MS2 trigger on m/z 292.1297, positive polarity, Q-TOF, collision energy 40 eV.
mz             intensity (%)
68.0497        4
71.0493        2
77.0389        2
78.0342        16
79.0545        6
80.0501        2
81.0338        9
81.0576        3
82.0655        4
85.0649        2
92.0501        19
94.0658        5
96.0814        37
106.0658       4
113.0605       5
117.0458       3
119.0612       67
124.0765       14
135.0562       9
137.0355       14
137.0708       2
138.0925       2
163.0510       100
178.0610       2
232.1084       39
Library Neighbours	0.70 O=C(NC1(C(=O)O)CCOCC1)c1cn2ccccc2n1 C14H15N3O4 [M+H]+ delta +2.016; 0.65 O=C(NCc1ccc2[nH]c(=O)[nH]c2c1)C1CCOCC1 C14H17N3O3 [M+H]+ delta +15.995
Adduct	[M+H]+
Neutral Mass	291.1219
Formula	C14H17N3O4
Smiles	COC(=O)C1(NCCn2c(=O)oc3cccnc32)CCC1
Name	methyl 1-[(2-{2-oxo-2H,3H-[1,3]oxazolo[4,5-b]pyridin-3-yl}ethyl)amino]cyclobutane-1-carboxylate
